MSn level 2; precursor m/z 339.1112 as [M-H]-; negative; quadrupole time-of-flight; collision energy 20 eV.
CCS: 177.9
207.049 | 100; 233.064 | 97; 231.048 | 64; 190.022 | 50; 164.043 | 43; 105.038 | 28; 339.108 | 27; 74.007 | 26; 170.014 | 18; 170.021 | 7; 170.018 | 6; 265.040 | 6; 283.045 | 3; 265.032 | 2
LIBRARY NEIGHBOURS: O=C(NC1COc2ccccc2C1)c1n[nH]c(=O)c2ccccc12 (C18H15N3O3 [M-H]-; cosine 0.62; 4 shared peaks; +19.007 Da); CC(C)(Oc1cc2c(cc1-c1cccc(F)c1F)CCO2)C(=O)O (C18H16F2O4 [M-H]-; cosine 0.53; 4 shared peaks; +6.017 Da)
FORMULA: C12H19F3N4O2S
FRAGMENTS: 265.040 C8H8F3N4OS-, 164.043 C5H5F3N3-, 105.038 C4H9OS-, 74.007 C2H4NS-
SMILES: CC(C)(C)S(=O)CCNC(=O)Nc1cnn(CC(F)(F)F)c1
